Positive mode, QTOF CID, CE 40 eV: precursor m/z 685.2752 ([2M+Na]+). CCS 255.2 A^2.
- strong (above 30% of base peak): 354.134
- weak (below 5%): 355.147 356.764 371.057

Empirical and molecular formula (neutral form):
C19H17N5O
Proposed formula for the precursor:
C38H34N10NaO2+
Can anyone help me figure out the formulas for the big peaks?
354.134 C19H17N5NaO+
